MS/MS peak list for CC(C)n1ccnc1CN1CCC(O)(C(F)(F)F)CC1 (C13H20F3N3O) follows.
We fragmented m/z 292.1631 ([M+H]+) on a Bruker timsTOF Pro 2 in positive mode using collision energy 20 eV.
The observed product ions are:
81.0453:6 123.0925:95 182.0799:23 292.1636:100
CCS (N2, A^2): 165.2
